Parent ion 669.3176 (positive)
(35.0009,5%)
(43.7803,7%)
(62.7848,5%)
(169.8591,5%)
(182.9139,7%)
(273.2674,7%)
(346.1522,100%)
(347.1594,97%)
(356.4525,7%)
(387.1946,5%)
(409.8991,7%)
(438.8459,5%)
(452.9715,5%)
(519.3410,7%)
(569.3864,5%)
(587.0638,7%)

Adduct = [2M+Na]+
Formula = C19H21N3O2
Precursor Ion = C38H42N6NaO4+
Rdbe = 11
Instrument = Bruker timsTOF Pro 2
Collision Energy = 20/40/60 eV combined
Ccs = 264.5
